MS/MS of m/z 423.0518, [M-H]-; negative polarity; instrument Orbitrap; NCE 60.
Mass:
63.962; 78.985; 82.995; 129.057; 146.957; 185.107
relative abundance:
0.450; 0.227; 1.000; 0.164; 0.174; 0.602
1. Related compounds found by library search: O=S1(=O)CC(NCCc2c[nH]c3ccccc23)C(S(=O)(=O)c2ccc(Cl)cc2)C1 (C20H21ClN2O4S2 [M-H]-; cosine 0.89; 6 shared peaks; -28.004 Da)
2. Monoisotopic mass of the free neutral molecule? 424.0585
3. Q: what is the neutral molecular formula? C18H20N2O4S3
4. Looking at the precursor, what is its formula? C18H19N2O4S3-
5. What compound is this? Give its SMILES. O=S1(=O)CC(NCCc2c[nH]c3ccccc23)C(S(=O)(=O)c2cccs2)C1
